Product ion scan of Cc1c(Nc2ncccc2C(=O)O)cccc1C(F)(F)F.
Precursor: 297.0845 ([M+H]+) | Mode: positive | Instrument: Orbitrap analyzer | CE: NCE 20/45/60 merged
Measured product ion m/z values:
Tall (over 30%): 279.075	297.085 | Medium (5 to 30%): 109.045	159.042	210.079	239.062	259.068	264.051 | Short (up to 5%): 181.076	184.056	211.067	236.056	257.072
